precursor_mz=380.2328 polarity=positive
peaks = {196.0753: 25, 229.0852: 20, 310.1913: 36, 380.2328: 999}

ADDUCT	[M+H]+
FORMULA	C23H29N3O2
FRAGMENTS	310.1913 C19H24N3O+
GROUPS	amide; benzene ring; pyridine; piperidine
SMILES	CC(C)C(=O)NCC1CCCN(C(=O)c2c3c(nc4ccccc24)CCC3)C1
INSTRUMENT	Orbitrap ID-X
COLLISION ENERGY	NCE 20%
